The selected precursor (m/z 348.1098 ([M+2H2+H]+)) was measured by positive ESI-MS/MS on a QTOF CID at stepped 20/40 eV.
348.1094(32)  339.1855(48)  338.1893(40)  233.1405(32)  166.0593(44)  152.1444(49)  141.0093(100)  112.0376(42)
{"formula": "C15H13ClF3N3O", "fragments": "166.0593 C5H7F3N3+; 141.0093 C7H6ClO+", "rdbe": "9", "smiles": "FC(F)(F)Cn1cc(NCC2=Cc3cc(Cl)ccc3OC2)cn1", "name": "N-[(6-chloro-2H-chromen-3-yl)methyl]-1-(2,2,2-trifluoroethyl)-1H-pyrazol-4-amine"}
